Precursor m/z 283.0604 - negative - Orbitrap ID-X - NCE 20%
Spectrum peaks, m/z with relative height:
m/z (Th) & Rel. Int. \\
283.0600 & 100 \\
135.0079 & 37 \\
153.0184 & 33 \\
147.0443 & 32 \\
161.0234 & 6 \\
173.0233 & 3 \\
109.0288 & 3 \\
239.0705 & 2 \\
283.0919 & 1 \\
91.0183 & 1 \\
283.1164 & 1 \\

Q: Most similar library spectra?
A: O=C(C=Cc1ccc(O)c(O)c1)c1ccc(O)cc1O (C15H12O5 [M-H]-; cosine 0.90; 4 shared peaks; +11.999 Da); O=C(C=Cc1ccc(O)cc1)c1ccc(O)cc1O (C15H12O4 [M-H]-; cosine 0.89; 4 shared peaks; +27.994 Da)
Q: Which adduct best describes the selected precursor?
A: [M-H]-
Q: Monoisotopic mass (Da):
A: 284.0685
Q: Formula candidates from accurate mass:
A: C8H13F5O5 (-2.2 ppm), C16H12O5 (-2.8 ppm), C6H14Cl2N8O (+3.2 ppm), C10H17ClO7 (+4.9 ppm); 22 CHNOPSFCl formulas within 5 ppm
Q: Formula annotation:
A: C16H12O5
Q: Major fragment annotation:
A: 173.0233 C10H5O3-; 161.0234 C9H5O3-; 147.0443 C9H7O2-; 135.0079 C7H3O3-
Q: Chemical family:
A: Homoisoflavonoids
Q: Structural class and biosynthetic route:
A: Shikimates and Phenylpropanoids / Flavonoids / Aurones
Q: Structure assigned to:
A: Sappanone a
Q: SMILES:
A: O=C1C(=Cc2ccc(O)c(O)c2)COc2cc(O)ccc21
